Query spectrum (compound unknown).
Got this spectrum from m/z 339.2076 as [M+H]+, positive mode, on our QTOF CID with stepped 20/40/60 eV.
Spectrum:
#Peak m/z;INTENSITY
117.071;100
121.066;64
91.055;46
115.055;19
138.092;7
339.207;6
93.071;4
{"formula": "C21H26N2O2", "smiles": "CCCN(C(=O)NCc1ccccc1OC)C1CCc2ccccc21"}
